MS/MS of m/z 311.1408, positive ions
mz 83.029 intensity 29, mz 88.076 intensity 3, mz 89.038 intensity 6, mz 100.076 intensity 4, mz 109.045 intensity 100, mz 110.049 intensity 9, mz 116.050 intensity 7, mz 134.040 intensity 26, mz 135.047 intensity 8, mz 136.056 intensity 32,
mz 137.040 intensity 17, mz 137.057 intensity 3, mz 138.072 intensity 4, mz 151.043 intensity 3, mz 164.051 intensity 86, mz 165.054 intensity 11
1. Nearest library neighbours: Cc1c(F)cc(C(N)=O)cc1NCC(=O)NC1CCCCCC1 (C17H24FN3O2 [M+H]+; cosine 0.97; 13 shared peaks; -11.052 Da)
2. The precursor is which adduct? [M+H]+
3. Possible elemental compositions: C15H19FN2O4 (+2.1 ppm), C11H24ClN4O2P (+3.2 ppm), C13H24FO5P (-3.3 ppm), C10H20ClFN6O2 (+4.8 ppm), C18H18N2O3 (+5.7 ppm); 38 CHNOPSFCl formulas within 10 ppm
4. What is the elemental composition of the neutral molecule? C15H19FN2O4
5. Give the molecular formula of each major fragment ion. 164.051 C9H7FNO+; 136.056 C8H7FN+; 109.045 C7H6F+
6. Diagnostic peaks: 109.045 = fluorobenzyl; 100.076 = methylene-morpholinium
7. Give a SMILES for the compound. COC(=O)c1cc(F)c(C)c(NCC(=O)N2CCOCC2)c1
8. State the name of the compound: methyl 3-fluoro-4-methyl-5-{[2-(morpholin-4-yl)-2-oxoethyl]amino}benzoate
9. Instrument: Bruker timsTOF Pro 2
10. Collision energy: 60 eV
11. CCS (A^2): 172.6
